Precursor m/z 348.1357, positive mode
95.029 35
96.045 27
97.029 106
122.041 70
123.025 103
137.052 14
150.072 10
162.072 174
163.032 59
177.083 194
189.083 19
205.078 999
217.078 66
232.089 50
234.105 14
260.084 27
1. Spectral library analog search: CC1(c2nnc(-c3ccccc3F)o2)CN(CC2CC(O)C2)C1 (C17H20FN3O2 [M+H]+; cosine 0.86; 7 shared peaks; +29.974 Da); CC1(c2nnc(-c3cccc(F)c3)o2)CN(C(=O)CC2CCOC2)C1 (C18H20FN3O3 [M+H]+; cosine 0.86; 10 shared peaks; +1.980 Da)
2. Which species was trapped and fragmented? [M+H]+
3. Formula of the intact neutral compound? C17H18FN3O4
4. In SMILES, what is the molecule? CC1(c2nnc(-c3cccc(F)c3)o2)CN(C(=O)C2(O)CCOC2)C1
5. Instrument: Bruker timsTOF Pro 2
6. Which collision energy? 40 eV
7. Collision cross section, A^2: 184.5
